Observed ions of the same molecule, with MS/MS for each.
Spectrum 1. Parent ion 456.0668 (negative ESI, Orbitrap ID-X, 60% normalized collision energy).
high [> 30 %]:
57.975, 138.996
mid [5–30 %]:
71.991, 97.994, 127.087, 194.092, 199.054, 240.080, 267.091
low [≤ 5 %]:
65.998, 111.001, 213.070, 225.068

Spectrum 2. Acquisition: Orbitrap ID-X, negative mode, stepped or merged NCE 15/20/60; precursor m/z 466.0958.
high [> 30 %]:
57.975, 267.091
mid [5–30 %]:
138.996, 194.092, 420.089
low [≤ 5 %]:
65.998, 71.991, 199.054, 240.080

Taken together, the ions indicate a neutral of 421.0974 from 456.0668 as [M+Cl]-, 421.0976 from 466.0958 as [M+HCOO]-.
1. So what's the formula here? C18H20ClN5O3S
2. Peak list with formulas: from the [M+Cl]- precursor, 127.087 C6H11N2O-, 97.994 C3H2N2S-
3. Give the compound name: 1-[2-(2-{[(4-CHLOROPHENYL)CARBAMOYL]AMINO}-1,3-THIAZOL-4-YL)ACETYL]PIPERIDINE-4-CARBOXAMIDE
4. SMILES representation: NC(=O)C1CCN(C(=O)Cc2csc(NC(=O)Nc3ccc(Cl)cc3)n2)CC1
